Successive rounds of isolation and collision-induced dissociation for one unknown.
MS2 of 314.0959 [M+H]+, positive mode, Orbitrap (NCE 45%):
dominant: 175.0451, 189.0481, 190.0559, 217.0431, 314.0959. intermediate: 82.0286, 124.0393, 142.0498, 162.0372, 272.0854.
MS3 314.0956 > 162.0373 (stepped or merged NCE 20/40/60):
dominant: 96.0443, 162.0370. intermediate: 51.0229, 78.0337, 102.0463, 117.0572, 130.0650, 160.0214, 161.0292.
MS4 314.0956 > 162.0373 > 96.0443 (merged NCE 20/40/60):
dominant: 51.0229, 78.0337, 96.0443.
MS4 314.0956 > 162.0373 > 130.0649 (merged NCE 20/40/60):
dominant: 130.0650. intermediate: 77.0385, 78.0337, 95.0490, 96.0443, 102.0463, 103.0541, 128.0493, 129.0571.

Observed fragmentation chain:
C16H16N3O2S+ -(C7H8N2O2)-> C9H8NS+ -(S)-> C9H8N+
FORMULA: C16H15N3O2S
SMILES: Cc1noc(C)c1C(=O)NCc1ccnc(-c2cccs2)c1
